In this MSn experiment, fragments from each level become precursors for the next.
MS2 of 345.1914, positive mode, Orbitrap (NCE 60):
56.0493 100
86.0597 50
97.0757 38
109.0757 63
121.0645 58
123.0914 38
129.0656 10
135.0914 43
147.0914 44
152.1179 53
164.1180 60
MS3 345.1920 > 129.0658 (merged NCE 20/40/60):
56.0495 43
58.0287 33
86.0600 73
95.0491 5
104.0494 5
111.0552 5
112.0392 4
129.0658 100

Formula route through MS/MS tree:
C18H25N4O3+ -(C13H16N2O)-> C5H9N2O2+
1. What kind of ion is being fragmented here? [M+H]+
2. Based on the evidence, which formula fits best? C18H24N4O3
3. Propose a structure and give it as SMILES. Cc1c(C2OCCC2NC(=O)NC(C)c2cccc(O)c2)cnn1C
